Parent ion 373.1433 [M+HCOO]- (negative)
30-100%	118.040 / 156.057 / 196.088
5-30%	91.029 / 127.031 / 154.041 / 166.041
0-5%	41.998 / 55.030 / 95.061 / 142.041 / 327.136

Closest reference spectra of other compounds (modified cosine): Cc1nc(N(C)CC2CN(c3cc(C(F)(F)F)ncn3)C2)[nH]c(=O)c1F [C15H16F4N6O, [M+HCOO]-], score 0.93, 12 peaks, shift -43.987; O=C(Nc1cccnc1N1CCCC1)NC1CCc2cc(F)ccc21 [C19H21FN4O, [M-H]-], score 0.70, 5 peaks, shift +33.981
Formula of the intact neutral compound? C16H17FN6O
Identify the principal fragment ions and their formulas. 327.136 C16H16FN6O-; 166.041 C10H4N3-; 156.057 C9H6N3-; 127.031 C8H3N2-; 118.040 C6H4N3-; 91.029 C5H3N2-; 41.998 CNO-
Present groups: nitrile, pyridine, pyrimidine, aryl fluoride
What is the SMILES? Cc1nc(N(C)CC2CN(c3ccc(C#N)cn3)C2)[nH]c(=O)c1F
Instrument: Orbitrap ID-X
Which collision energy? 60% (normalized)
